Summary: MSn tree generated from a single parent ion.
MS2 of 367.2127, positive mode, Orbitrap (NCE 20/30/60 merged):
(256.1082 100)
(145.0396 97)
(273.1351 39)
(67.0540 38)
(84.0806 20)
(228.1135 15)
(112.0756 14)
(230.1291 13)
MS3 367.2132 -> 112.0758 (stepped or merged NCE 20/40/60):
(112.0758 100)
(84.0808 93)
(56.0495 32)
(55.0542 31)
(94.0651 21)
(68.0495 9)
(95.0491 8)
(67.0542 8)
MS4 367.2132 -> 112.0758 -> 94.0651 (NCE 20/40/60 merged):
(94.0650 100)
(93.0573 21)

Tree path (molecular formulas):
C21H27N4O2+ -(C15H17N3O)-> C6H10NO+ -(H2O)-> C6H8N+
ADDUCT: [M+H]+
FORMULA: C21H26N4O2
SMILES: O=C(NCCC1=CCCC1)N1CCC(c2nc(-c3ccccc3)no2)CC1
